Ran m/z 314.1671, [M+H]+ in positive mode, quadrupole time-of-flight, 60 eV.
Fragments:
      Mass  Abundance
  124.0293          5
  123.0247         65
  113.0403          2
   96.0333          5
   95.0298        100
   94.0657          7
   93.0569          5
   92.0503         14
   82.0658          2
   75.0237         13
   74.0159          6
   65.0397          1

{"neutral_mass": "313.1590", "formula": "C18H20FN3O", "precursor_ion": "C18H21FN3O+", "rdbe": "10", "smiles": "O=C(c1ccc(F)cc1)N(Cc1cccnc1)CC1CCNC1"}
